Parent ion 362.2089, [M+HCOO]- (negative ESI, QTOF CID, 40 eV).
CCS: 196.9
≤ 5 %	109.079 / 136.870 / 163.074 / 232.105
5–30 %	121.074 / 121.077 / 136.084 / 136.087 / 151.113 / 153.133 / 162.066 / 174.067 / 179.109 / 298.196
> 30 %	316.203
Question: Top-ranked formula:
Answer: C18H27N3O2
Question: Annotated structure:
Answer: Cc1cc(CNC(=O)C2CC(O)(C3CCCCC3)C2)nc(C)n1
Question: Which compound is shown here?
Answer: 3-cyclohexyl-N-[(2,6-dimethylpyrimidin-4-yl)methyl]-3-hydroxycyclobutane-1-carboxamide
